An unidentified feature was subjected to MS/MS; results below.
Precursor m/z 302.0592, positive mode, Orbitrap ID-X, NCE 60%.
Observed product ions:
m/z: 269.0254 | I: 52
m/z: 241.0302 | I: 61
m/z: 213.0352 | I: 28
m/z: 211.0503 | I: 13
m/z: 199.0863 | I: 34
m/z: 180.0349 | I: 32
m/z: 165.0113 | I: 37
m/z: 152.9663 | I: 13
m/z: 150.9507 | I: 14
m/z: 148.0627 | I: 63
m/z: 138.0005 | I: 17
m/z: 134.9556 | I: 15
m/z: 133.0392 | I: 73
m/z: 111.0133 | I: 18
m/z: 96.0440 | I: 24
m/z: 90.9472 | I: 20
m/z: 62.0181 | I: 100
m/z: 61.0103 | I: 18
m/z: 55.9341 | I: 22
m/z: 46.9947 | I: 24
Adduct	[M+H]+
Formula	C14H11N3O3S
Smiles	COc1ccc2nc(Sc3ncccc3C(=O)O)[nH]c2c1
